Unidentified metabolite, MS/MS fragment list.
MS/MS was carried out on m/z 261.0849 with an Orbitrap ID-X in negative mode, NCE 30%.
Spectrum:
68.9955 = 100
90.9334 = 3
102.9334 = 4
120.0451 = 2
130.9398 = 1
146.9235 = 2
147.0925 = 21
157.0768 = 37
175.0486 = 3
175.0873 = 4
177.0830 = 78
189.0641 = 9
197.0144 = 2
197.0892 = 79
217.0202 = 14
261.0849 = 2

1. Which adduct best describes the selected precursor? [M-H]-
2. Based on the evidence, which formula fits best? C11H13F3N2O2
3. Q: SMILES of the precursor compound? CCC(C(=O)O)n1nc(C(F)(F)F)c2c1CCC2
